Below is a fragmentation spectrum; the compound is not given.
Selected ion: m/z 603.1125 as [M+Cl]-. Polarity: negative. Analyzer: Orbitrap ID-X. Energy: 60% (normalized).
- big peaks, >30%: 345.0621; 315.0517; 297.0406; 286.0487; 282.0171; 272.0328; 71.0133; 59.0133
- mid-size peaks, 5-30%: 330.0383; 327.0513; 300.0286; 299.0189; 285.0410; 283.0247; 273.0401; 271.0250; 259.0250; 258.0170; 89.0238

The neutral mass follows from [M+Cl]- as 603.1125 - 34.9694 = 568.1431 Da.
Only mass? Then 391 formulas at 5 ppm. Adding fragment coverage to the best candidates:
C28H31Cl2FO7 0.0 ppm, 100%
C25H19F3N8O5 +0.1 ppm, 100%
C27H22F6N2O5 -0.3 ppm, 100%
C25H28O15 +0.5 ppm, 100%
Fragment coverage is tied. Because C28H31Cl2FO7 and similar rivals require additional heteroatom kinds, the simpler C25H28O15 is chosen (+0.5 ppm; RDBE 12).
Explaining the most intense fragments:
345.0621 C17H13O8-, loss of C8H15ClO7
315.0517 C16H11O7-, loss of C9H17ClO8
297.0406 C16H9O6-, loss of C9H19ClO9
286.0487 C15H10O6-, loss of C10H18ClO9
282.0171 C15H6O6-, loss of C10H22ClO9
272.0328 C14H8O6-, loss of C11H20ClO9
89.0238 C3H5O3-, loss of C22H23ClO12
71.0133 C3H3O2-, loss of C22H25ClO13
59.0133 C2H3O2-, loss of C23H25ClO13; acetate or sugar cross-ring ion
Proposed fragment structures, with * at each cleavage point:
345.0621 *C(CO)OC(*)c1c(O)cc2oc3cc(O)c(OC)cc3c(=O)c2c1O
286.0487 *C(*)c1c(O)cc2oc3cc(O)c(OC)cc3c(=O)c2c1O
272.0328 *c1c(O)cc2oc3cc(O)c(OC)cc3c(=O)c2c1O
Pretty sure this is Polygalaxanthone XI, C25H28O15, SMILES COc1cc2c(=O)c3c(O)c(C4OC(CO)C(O)C(O)C4OC4OCC(O)(CO)C4O)c(O)cc3oc2cc1O.
Chemical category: Benzopyrans
